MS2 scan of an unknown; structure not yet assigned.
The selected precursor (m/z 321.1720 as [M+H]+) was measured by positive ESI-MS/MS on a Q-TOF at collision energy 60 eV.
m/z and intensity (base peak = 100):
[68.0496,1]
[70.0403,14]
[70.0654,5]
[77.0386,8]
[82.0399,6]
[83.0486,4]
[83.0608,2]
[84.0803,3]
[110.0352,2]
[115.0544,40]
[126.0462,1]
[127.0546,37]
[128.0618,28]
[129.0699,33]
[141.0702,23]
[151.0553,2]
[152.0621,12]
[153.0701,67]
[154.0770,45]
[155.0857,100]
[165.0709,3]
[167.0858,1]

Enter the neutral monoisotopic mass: 320.1637
Which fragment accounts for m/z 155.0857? C12H11+
Are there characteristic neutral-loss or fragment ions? 77.0386 = phenyl
Give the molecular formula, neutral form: C19H20N4O
RDBE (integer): 12
SMILES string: CC(c1ccc2ccccc2c1)N(C(=O)Cn1cncn1)C1CC1
